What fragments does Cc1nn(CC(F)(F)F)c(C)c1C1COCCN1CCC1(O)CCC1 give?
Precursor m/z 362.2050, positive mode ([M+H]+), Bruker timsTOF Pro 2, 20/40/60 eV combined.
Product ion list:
191.0797 (1.00)
362.2054 (0.71)
124.0373 (0.12)
276.1322 (0.09)
205.0952 (0.08)
124.1125 (0.04)
344.1938 (0.04)
221.0897 (0.04)
Ion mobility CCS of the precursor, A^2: 176.0
